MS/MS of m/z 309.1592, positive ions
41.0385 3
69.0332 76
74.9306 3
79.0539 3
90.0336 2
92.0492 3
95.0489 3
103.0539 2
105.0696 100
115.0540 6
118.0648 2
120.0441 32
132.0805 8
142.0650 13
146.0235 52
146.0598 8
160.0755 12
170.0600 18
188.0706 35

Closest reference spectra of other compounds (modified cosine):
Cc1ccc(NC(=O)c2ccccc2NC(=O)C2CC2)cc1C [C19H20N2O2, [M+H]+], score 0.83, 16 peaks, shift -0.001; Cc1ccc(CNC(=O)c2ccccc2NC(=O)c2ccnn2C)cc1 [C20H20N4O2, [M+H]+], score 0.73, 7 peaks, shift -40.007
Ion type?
[M+H]+
Monoisotopic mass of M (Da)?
308.1525
Molecular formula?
C19H20N2O2
IHD?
11
Instrument:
Orbitrap ID-X
Which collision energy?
60% (normalized)
